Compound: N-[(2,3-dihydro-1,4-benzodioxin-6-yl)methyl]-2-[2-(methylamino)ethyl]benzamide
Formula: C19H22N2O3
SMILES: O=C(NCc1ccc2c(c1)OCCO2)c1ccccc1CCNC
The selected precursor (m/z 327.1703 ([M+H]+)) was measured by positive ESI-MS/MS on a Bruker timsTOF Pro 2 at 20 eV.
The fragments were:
{"peak_list": {"149.061": [100, "C9H9O2+"],"162.092": [44, "C10H12NO+"],"296.129": [33, "C18H18NO3+"],"327.171": [60, "C19H23N2O3+"]}}
